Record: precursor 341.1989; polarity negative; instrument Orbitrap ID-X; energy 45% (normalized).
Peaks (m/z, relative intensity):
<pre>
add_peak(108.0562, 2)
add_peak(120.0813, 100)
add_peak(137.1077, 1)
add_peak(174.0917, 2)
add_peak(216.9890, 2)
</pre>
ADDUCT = [M-H]-
NEUTRAL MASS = 342.2056
CANDIDATE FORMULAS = C11H28ClFN8O (+0.9 ppm), C19H26N4O2 (+1.8 ppm), C19H34OS2 (+3.1 ppm), C18H31ClN2O2 (-3.6 ppm); 17 CHNOPSFCl formulas within 5 ppm
FORMULA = C19H26N4O2
SMILES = Cc1ccc(NC(=O)C(C)Nc2cnn(CC3CCCO3)c2)cc1C
